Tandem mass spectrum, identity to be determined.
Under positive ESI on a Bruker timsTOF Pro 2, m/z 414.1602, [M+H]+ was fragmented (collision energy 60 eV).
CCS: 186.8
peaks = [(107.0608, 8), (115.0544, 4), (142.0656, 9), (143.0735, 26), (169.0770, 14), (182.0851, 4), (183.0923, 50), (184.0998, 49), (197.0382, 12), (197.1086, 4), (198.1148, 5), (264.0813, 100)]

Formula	C20H23N5O3S
Smiles	Cc1nn(-c2ccc(S(N)(=O)=O)cc2)c(C)c1CCC(=O)NCc1ccncc1
Name	3-[3,5-dimethyl-1-(4-sulfamoylphenyl)-1H-pyrazol-4-yl]-N-[(pyridin-4-yl)methyl]propanamide
